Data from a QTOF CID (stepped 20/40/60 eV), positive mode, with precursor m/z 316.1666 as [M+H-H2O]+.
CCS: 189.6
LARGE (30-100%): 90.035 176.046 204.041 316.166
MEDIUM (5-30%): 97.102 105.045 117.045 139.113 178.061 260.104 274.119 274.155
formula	C17H23N3O4
name	3-hydroxy-N-[3-(5-oxo-4,5-dihydro-1,2,4-oxadiazol-3-yl)phenyl]-3-propylhexanamide
smiles	CCCC(O)(CCC)CC(=O)Nc1cccc(-c2noc(=O)[nH]2)c1
